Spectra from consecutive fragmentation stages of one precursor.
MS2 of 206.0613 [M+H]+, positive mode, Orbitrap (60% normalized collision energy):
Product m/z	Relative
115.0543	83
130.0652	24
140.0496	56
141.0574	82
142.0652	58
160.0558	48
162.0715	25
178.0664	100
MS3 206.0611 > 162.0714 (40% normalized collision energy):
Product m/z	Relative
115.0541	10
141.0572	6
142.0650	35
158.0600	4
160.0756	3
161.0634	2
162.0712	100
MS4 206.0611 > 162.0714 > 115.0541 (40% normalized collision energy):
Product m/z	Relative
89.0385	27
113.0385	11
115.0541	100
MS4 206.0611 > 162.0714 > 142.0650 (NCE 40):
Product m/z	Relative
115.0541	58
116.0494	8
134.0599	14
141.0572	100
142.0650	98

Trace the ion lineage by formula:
C11H9FNO2+ -(CO2)-> C10H9FN+ -(CH2FN)-> C9H7+
C11H9FNO2+ -(CO2)-> C10H9FN+ -(FH)-> C10H8N+
1. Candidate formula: C11H8FNO2
2. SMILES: Cc1cc(F)c2ncc(C(=O)O)cc2c1
